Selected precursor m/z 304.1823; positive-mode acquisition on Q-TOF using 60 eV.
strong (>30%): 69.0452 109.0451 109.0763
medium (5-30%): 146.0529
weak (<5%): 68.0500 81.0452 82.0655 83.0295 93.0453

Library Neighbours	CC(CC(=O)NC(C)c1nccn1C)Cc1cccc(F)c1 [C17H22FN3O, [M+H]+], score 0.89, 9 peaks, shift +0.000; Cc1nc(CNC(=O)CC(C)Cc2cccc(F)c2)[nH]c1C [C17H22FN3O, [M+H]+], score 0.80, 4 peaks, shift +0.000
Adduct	[M+H]+
Candidate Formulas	C9H24ClF2N7 (+0.2 ppm), C17H22FN3O (+1.1 ppm), C7H23F2N9S (-4.9 ppm); 15 CHNOPSFCl formulas within 10 ppm
Formula	C17H22FN3O
Fragments	146.0529 C10H7F+; 109.0763 C6H9N2+; 109.0451 C7H6F+; 69.0452 C3H5N2+
Groups	amide; benzene ring; imidazole; aryl fluoride
Name	4-(3-fluorophenyl)-N-[2-(1H-imidazol-2-yl)propan-2-yl]-3-methylbutanamide
Smiles	O=C(CC(C)Cc1cccc(F)c1)NC(C)(C)c1ncc[nH]1
